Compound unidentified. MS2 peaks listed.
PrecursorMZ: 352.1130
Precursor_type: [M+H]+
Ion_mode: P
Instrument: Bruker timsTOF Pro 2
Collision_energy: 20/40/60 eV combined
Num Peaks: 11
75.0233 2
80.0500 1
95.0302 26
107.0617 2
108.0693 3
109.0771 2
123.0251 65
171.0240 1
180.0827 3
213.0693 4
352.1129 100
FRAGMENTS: 213.0693 C9H13N2O2S+, 123.0251 C7H4FO+, 95.0302 C6H4F+
FORMULA: C16H18FN3O3S
SMILES: Cn1cc(C2CS(=O)(=O)CCCN2C(=O)c2cccc(F)c2)cn1
